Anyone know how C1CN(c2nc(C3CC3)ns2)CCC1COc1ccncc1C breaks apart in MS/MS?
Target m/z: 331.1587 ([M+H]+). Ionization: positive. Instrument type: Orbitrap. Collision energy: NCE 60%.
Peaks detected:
+++ (> 30 %) | 222.1057 [C11H16N3S+]
++ (5–30 %) | 69.0695 [C5H9+]; 110.0596 [C6H8NO+]; 123.0912; 128.0524; 154.0429 [C6H8N3S+]; 155.0633; 168.0586 [C7H10N3S+]
